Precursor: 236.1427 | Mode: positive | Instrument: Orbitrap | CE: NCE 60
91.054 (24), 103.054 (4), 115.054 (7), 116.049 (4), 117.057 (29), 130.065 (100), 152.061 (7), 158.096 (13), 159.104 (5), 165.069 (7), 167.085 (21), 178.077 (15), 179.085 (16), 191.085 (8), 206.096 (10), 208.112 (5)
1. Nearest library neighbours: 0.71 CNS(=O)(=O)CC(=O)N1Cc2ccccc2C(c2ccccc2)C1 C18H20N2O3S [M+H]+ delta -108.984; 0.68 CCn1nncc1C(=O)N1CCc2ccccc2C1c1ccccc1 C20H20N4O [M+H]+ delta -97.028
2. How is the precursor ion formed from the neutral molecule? [M+H-H2O]+
3. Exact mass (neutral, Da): 253.1467
4. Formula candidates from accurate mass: C9H23N3O3S (-0.1 ppm), C7H17F2N7O (-1.1 ppm), C12H19F4N (+2.5 ppm), C17H19NO (-2.7 ppm); 6 CHNOPSFCl formulas within 5 ppm
5. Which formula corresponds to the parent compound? C17H19NO
6. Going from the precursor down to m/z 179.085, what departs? C3H7N
7. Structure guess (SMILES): OC(c1ccccc1)(c1ccccc1)C1CCCN1
